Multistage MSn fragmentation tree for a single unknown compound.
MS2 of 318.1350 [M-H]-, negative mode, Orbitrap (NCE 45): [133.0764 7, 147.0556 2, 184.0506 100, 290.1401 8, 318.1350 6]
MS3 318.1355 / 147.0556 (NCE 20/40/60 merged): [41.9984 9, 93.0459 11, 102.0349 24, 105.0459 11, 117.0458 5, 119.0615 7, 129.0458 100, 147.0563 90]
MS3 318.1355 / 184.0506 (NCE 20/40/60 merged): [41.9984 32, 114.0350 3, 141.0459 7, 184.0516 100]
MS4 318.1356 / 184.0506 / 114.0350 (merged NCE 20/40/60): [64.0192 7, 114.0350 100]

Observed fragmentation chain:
C18H16N5O-, minus C10H9N3 gives C8H7N2O-
C18H16N5O-, minus C8H10N2 gives C10H6N3O-, minus C2H2N2O gives C8H4N-
{"formula": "C18H17N5O", "smiles": "O=C(Nc1cccc(-c2ccn[nH]2)c1)c1ncnc2c1CCCC2"}
